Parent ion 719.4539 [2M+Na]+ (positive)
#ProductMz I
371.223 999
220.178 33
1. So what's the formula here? C19H29FN4O
2. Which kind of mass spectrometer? Bruker timsTOF Pro 2
3. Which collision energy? 20/40/60 eV combined
4. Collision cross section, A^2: 279.1
